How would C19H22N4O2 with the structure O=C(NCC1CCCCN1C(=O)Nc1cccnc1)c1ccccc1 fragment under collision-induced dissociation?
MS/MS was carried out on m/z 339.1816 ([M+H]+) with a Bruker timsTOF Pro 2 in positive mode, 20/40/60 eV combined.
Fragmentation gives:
LOW ABUNDANCE:
81.0706 [C6H9+]
LESS ABUNDANT:
339.1825 [C19H23N4O2+], 98.0970 [C6H12N+], 77.0393 [C6H5+]
ABUNDANT:
219.1500 [C13H19N2O+], 202.1232 [C13H16NO+], 121.0401 [C6H5N2O+], 105.0341 [C7H5O+]
